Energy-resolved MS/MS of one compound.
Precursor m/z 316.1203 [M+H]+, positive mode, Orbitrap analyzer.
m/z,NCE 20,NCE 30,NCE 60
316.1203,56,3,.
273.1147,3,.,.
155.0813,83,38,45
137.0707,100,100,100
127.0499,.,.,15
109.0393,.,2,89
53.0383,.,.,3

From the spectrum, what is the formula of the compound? C15H14FN5O2. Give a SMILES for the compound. C(C)n1nc(C(=O)Nc2nnc(-c3ccc(F)cc3)o2)cc1C.
